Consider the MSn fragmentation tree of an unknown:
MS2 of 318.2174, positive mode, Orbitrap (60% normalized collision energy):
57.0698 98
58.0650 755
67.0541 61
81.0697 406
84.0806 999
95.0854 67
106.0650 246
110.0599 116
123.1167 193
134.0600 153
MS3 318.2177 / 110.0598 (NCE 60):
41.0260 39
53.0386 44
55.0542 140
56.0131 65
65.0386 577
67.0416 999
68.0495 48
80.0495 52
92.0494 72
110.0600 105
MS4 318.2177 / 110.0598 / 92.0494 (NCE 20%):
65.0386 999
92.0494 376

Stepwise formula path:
C18H28N3O2+, minus C12H20N2O gives C6H8NO+, minus H2O gives C6H6N+
1. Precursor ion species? [M+H]+
2. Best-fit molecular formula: C18H27N3O2
3. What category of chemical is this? Amino acids, peptides, and analogues
4. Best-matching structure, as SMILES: Cc1ccc(NC(=O)C(=O)NC2CC(C)(C)NC(C)(C)C2)cc1
